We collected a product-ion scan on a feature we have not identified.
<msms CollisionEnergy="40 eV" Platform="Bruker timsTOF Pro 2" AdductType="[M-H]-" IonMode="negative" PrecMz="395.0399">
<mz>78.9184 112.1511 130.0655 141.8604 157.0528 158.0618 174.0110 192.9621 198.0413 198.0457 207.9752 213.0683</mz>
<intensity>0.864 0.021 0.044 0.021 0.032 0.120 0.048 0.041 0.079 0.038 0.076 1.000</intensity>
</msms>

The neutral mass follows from [M-H]- as 395.0399 + 1.0073 = 396.0472 Da.
Elemental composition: C20H17BrN2O2, -0.4 ppm, RDBE 13.
Candidate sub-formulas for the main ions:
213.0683 C12H9N2O2-, loss of C8H7Br
207.9752 C9H7BrN-, loss of C11H9NO2
198.0413 C11H6N2O2-, loss of C9H10Br
158.0618 C10H8NO-, loss of C10H8BrNO
157.0528 C10H7NO-, loss of C10H9BrNO
130.0655 C9H8N-, loss of C11H8BrNO2
78.9184 Br-, loss of C20H16N2O2; bromide
Hence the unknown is Cn1cc(C(=O)NC2CC2c2ccccc2Br)c2ccccc2c1=O, corresponding to C20H17BrN2O2.
